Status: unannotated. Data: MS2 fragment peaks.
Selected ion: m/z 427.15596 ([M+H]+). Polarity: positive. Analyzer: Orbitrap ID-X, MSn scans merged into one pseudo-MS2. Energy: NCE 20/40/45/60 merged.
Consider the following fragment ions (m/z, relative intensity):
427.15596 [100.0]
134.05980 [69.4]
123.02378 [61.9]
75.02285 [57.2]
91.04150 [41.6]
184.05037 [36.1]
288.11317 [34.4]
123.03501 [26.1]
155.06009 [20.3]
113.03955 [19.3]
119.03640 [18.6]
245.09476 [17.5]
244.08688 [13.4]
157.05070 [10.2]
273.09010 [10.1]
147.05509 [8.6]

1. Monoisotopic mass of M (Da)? 426.1492
2. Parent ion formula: C25H20FN4O2+
3. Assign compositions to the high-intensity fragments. 134.05980 C8H8NO+; 123.02378 C7H4FO+; 75.02285 C6H3+
4. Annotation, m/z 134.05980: C8H8NO+
5. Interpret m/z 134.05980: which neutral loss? C17H12FN3O
6. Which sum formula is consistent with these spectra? C25H19FN4O2
7. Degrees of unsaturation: 18
8. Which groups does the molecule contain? amide; methoxy; benzene ring; aryl fluoride
9. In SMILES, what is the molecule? COc1ccc(C2=NN(C(=O)c3ccccc3F)C(c3ccc4nccnc4c3)C2)cc1
